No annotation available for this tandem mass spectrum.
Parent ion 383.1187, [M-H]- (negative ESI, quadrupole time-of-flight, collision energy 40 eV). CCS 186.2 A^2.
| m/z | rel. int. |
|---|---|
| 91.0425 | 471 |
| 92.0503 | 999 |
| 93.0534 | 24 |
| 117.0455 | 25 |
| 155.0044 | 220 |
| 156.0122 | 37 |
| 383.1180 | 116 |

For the [M-H]- case the neutral comes to 383.1187 + 1.0073 = 384.1260 Da.
Formula: C19H20N4O3S, +1.0 ppm, RDBE 12 (one of 133 candidates at 10 ppm).
Interpretation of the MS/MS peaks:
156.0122 C6H6NO2S-, loss of C13H13N3O
92.0503 C6H6N-, loss of C13H13N3O3S
91.0425 C6H5N-, loss of C13H14N3O3S
Cleavage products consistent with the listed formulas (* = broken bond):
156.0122 *S(=O)(=O)Nc1ccccc1
92.0503 *Nc1ccccc1
91.0425 *Nc1ccccc1
Spectrum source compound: O=C(c1cn2ccccc2n1)N1CCCC(S(=O)(=O)Nc2ccccc2)C1, C19H20N4O3S.
